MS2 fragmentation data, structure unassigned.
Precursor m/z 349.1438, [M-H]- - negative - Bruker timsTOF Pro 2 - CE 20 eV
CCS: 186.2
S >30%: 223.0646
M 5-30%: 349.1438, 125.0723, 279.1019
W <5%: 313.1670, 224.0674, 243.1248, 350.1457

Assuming [M-H]-, what neutral mass results? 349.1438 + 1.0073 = 350.1511 Da.
Mass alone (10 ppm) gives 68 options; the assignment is C17H23ClN4O2, error +0.4 ppm, RDBE 8.
Candidate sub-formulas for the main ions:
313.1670 C17H21N4O2-, loss of hydrogen chloride (ClH)
279.1019 C13H16ClN4O-, loss of C4H6O
223.0646 C11H12ClN2O-, loss of C6H10N2O
125.0723 C6H9N2O-, loss of C11H13ClN2O
Candidate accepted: CCCC(=O)Nc1ccc(Cl)c(NCc2noc(C(C)(C)C)n2)c1, C17H23ClN4O2.
